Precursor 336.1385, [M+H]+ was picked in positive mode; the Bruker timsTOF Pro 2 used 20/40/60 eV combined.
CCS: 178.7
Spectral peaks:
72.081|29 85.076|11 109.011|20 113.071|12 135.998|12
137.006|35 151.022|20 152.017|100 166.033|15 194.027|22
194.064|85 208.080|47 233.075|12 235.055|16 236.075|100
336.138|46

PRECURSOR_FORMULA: C16H22N3O3S+. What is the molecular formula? C16H21N3O3S. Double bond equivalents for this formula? 8. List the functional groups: amide, lactam, thioether, benzene ring, piperazine. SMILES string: CC(C)NC(=O)CSc1ccccc1C(=O)N1CCNC(=O)C1.
